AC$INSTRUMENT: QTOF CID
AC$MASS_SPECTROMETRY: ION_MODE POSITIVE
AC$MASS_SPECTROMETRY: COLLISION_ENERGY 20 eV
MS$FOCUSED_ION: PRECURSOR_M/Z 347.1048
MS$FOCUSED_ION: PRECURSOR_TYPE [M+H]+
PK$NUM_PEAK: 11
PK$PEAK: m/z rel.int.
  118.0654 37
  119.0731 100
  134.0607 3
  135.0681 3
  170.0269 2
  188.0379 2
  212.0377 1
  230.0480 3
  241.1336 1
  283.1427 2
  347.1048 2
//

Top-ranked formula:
C17H18N2O4S
What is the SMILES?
COc1cc(S(=O)(=O)N2CCc3ccccc32)ccc1NC(C)=O
